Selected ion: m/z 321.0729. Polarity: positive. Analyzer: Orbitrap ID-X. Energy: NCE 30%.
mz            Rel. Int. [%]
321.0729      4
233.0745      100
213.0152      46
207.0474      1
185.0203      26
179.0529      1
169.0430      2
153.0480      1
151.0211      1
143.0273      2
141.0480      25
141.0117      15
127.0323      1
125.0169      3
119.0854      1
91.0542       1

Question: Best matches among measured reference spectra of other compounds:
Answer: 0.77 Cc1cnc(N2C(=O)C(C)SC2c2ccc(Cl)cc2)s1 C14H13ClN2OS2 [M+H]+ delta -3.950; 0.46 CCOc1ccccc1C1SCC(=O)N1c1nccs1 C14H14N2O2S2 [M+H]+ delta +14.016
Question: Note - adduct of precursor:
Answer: [M+H]+
Question: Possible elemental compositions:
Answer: C9H15F3N2O5S (+0.8 ppm), C15H16N2O2S2 (+0.9 ppm), C14H12N2O7 (+3.7 ppm), C9H19Cl2FN4OS (+4.9 ppm); 45 CHNOPSFCl formulas within 5 ppm
Question: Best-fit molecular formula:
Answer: C15H16N2O2S2
Question: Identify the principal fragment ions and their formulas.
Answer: 233.0745 C12H13N2OS+; 213.0152 C8H9N2OS2+; 185.0203 C7H9N2S2+
Question: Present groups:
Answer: lactam, methoxy, thioether, benzene ring, thiazole
Question: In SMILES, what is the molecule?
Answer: COc1ccccc1C1SC(C)C(=O)N1c1ncc(C)s1
